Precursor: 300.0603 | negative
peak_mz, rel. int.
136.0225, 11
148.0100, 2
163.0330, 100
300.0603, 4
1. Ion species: [M-H]-
2. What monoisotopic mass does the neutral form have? 301.0685
3. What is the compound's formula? C15H12FN3OS
4. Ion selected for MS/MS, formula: C15H11FN3OS-
5. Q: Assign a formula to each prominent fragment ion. 163.0330 C8H7N2S-, 136.0225 C7H6NS-
6. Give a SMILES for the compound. Cc1ccc2nc(NC(=O)Nc3ccc(F)cc3)sc2c1
7. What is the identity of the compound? 1-(4-fluorophenyl)-3-(6-methyl-1,3-benzothiazol-2-yl)urea
8. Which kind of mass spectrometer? Orbitrap ID-X, MSn scans merged into one pseudo-MS2
9. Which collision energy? stepped or merged NCE 15/20/40/60
